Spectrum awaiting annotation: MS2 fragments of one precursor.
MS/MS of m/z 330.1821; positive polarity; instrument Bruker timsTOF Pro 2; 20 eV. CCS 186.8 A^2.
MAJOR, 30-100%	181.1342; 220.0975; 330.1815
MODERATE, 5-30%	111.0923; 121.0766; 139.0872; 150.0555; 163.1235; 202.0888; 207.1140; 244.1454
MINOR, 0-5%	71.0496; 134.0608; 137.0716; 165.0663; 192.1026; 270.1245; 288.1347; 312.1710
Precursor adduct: [M+H]+
Give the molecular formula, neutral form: C18H23N3O3
Structure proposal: Cc1ccc(O)c(NC(=O)C2CCOC2c2cnn(C(C)C)c2)c1
